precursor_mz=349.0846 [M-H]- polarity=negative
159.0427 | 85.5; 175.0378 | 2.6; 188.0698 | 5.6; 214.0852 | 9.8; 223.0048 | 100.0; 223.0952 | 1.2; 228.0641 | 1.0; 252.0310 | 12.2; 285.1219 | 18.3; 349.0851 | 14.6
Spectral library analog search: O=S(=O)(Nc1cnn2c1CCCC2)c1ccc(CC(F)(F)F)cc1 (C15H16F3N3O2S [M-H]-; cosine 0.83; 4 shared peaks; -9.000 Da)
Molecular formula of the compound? C14H17F3N2O3S
Identify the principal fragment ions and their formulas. 252.0310 C9H9F3NO2S-, 223.0048 C8H6F3O2S-, 159.0427 C8H6F3-
Detected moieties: amide, sulfonamide, benzene ring, trifluoromethyl
Elucidated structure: Cc1ccc(S(=O)(=O)N(C)CC(=O)NC2CC2)cc1C(F)(F)F
What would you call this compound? N-cyclopropyl-2-[N-methyl-4-methyl-3-(trifluoromethyl)benzenesulfonamido]acetamide
Instrument: Bruker timsTOF Pro 2
Collision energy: stepped 20/40/60 eV
Collision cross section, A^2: 174.8
